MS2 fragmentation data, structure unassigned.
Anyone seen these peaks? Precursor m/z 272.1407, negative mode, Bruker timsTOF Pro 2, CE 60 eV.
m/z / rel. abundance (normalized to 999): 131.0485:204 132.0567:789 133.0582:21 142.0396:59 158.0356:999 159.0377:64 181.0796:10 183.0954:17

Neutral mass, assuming [M-H]-: 272.1407 + 1.0073 = 273.1480 Da.
formula_candidates=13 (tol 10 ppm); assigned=C15H19N3O2; error=+0.9 ppm; rdbe=8
Product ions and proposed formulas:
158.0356 C8H4N3O-, loss of C7H14O
142.0396 C8H4N3-, loss of C7H14O2
132.0567 C7H6N3-, loss of C8H12O2
Annotation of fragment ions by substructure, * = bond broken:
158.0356 *C(=O)Nc1nc2ccccc2[nH]1
132.0567 *Nc1nc2ccccc2[nH]1
Identified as CCOC1(C(=O)Nc2nc3ccccc3[nH]2)CCCC1 (molecular formula C15H19N3O2).
